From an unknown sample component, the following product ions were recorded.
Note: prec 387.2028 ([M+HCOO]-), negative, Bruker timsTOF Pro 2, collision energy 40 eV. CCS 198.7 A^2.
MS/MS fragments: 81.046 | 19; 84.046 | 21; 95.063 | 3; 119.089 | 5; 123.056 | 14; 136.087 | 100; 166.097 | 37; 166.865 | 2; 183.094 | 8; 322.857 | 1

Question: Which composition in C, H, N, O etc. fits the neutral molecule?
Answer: C19H26N4O2
Question: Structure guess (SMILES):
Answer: Cc1cc(C)c(CNC(=O)N2CCOC(c3ccnn3C)C2)c(C)c1
